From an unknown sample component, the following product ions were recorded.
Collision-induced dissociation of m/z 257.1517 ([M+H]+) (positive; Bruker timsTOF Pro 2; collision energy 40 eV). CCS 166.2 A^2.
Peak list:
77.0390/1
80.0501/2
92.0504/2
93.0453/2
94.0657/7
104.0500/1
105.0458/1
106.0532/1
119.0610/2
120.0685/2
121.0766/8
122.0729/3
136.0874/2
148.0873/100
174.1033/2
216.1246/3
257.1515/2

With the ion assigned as [M+H]+, the free molecule has mass 257.1517 - 1.0073 = 256.1444.
Within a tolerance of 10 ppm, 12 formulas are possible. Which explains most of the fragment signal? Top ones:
C10H17FN6O -1.4 ppm, 97%
C13H16N6 +3.0 ppm, 98%
C12H21ClN4 -4.1 ppm, 22%
C7H18F2N6O2 -5.9 ppm, 77%
C12H20N2O4 +8.3 ppm, 22%
Parsimony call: C13H16N6 (+3.0 ppm, RDBE 9) beats C10H17FN6O, which covers the fragments equally but needs more heteroatom kinds.
Consistent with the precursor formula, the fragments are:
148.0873 C8H10N3+, loss of C5H7N3
121.0766 C7H9N2+, loss of C6H8N4
Suggested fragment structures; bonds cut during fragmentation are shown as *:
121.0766 *c1cc(C2CC2)ncn1
Final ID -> C1C(c2n[nH]c(C)n2)CN1c1cc(C2CC2)ncn1 | C13H16N6
